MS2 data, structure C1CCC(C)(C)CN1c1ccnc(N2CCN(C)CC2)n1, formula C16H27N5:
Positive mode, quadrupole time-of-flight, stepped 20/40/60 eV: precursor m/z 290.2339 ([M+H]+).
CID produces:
[121.0637 3.6]
[136.0751 2.3]
[137.0828 5.7]
[149.0832 5.9]
[150.0905 3.2]
[163.0988 4.3]
[207.1614 3.2]
[217.1458 2.4]
[219.1614 2.8]
[233.1774 96.9]
[259.1931 5.7]
[290.2348 100.0]
Ion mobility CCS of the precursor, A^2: 174.0
